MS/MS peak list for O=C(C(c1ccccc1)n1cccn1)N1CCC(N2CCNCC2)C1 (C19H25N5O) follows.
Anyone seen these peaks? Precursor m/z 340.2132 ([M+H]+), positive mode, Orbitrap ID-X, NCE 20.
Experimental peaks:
84.0681 7
85.0759 8
87.0915 11
125.1072 11
154.1337 24
244.1808 11
272.1757 46
340.2127 100
